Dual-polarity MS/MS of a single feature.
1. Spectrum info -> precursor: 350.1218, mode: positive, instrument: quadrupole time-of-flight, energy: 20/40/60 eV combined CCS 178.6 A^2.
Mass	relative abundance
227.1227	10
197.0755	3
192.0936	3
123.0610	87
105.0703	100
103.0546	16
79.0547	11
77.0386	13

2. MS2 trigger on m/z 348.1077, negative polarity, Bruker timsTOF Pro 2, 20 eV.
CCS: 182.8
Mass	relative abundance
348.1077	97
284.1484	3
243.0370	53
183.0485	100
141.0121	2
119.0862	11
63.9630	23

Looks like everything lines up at 349.1145 from 350.1218 as [M+H]+, 349.1150 from 348.1077 as [M-H]- neutral.
formula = C18H20FNO3S
fragments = from the [M-H]- precursor, 243.0370 C10H10FNO3S-, 183.0485 C9H11O2S-, 63.9630 O2S-
smiles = Cc1cccc(CS(=O)(=O)CC(=O)NCc2ccc(C)c(F)c2)c1
name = N-[(3-fluoro-4-methylphenyl)methyl]-2-[(3-methylphenyl)methanesulfonyl]acetamide
